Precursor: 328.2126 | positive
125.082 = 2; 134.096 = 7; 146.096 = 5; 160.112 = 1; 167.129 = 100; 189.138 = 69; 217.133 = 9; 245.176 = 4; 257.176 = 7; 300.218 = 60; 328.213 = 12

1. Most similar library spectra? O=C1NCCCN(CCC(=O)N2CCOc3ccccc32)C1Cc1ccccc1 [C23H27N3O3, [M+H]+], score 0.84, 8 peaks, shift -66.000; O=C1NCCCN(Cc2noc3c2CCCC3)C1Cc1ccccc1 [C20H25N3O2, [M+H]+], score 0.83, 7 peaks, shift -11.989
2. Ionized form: [M+H]+
3. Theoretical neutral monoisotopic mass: 327.2059
4. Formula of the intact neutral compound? C18H25N5O
5. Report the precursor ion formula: C18H26N5O+
6. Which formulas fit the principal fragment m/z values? 300.218 C17H26N5+, 189.138 C12H17N2+, 167.129 C8H15N4+
7. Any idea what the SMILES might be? CC(C)n1ncnc1CN1CCCNC(=O)C1Cc1ccccc1
8. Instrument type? Orbitrap ID-X
9. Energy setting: NCE 20%
